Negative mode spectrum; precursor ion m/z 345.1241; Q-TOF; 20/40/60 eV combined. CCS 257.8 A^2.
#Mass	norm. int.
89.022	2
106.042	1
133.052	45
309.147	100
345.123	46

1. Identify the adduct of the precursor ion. [M+Cl]-
2. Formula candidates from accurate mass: C18H21F3O (+0.8 ppm), C16H18N6O (+1.6 ppm), C10H20F2N6O3 (-5.8 ppm), C13H22N6OS (-9.3 ppm); 31 CHNOPSFCl formulas within 10 ppm
3. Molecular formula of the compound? C16H18N6O
4. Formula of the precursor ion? C16H18ClN6O-
5. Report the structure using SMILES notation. c1ccc(CNc2ccc3nc(C)nn3n2)cc1C(=O)NCC
